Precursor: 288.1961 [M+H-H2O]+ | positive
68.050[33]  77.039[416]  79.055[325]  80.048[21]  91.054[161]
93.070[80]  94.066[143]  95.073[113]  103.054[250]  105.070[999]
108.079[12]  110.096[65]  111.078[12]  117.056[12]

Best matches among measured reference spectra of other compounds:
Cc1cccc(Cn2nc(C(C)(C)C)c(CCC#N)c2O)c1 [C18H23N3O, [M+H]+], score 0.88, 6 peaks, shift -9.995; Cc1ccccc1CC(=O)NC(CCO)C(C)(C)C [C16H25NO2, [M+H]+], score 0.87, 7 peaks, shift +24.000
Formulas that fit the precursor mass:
C18H27NO3 (+1.0 ppm), C16H29F2NS (+1.7 ppm), C12H28N5O2P (+4.3 ppm), C11H24FN7O2 (+6.0 ppm), C14H23N7O (+9.8 ppm); 10 CHNOPSFCl formulas within 10 ppm
Top-ranked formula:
C18H27NO3
Which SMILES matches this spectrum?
CCOC1CC(O)(CNC(=O)C(C)c2ccccc2)C1(C)C
Instrument:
Bruker timsTOF Pro 2
CE:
60 eV
CCS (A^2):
167.7
